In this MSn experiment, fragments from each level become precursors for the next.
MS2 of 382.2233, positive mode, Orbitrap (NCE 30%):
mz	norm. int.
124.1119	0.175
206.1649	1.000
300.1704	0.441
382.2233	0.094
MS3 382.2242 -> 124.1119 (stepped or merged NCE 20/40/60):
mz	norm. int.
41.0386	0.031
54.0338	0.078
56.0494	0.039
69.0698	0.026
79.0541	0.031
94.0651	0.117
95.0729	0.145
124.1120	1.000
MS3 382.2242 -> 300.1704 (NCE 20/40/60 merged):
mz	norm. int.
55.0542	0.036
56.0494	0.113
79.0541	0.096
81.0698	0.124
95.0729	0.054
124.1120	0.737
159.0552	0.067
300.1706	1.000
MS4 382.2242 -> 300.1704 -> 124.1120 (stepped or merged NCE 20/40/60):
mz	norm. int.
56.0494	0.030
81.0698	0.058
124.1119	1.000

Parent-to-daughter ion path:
C21H28N5O2+ -(C13H14N4O2)-> C8H14N+
C21H28N5O2+ -(C4H6N2)-> C17H22N3O2+ -(C9H8N2O2)-> C8H14N+
{"adduct": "[M+H]+", "formula": "C21H27N5O2", "smiles": "COc1ccc2c(=O)n(CC3CCN(CCn4cc(C)cn4)CC3)cnc2c1"}
